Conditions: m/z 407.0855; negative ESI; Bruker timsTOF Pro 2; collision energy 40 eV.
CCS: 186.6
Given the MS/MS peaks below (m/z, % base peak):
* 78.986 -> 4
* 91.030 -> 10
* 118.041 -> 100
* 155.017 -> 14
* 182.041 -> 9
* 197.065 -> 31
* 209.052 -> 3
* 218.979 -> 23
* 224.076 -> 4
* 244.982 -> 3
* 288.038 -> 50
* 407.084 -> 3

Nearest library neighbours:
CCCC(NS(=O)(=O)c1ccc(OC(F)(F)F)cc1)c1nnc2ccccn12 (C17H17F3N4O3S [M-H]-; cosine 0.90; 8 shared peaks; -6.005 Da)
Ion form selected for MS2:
[M-H]-
What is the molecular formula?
C17H20N4O4S2
Key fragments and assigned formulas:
288.038 C11H14NO4S2-, 218.979 C7H7O4S2-, 197.065 C10H13O2S-, 155.017 C7H7O2S-, 118.041 C6H4N3-
Which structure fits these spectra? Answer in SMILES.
CCCC(NS(=O)(=O)c1cccc(S(C)(=O)=O)c1)c1nnc2ccccn12
